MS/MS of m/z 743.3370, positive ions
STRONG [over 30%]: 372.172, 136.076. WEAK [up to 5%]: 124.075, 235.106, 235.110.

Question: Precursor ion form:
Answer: [2M+H]+
Question: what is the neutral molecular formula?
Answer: C20H22FN3O3
Question: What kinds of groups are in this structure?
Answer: amide, lactam, benzene ring, pyridine, aryl fluoride
Question: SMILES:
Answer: Cc1cc(C)c(CNC(=O)C2CC(=O)N(c3ccc(C)c(F)c3)C2)c(=O)[nH]1
Question: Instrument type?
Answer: Bruker timsTOF Pro 2
Question: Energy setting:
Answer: 40 eV
Question: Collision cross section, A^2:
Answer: 253.3
